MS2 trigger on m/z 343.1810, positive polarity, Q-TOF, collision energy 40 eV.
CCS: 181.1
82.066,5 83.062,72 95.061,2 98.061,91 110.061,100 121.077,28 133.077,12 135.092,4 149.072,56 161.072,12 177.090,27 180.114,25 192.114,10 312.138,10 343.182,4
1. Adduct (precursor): [M+H]+
2. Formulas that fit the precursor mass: C15H24ClFN6 (+0.7 ppm), C15H26N4O3S (+3.4 ppm), C22H27ClO (-3.9 ppm), C14H30O7S (+7.3 ppm); 43 CHNOPSFCl formulas within 10 ppm
3. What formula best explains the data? C15H26N4O3S
4. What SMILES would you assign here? CN1C(=O)CC(CNS(=O)(=O)CC(C)(C)C)C1c1nccn1C
